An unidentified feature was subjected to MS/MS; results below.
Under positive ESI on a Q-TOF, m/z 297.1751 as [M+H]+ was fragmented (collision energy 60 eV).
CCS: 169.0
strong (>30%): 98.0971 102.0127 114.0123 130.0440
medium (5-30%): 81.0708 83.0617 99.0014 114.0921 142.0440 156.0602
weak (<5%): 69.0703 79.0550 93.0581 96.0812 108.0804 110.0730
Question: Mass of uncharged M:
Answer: 296.1671
Question: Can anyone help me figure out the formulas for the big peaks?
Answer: 156.0602 C6H10N3S+; 142.0440 C5H8N3S+; 130.0440 C4H8N3S+; 114.0921 C6H12NO+; 98.0971 C6H12N+; 96.0812 C6H10N+; 93.0581 C6H7N+; 81.0708 C6H9+
Question: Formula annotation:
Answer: C14H24N4OS
Question: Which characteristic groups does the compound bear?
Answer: lactam; thioether
Question: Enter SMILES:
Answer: CCCSc1nnc(CN2CCCCCC2=O)n1CC
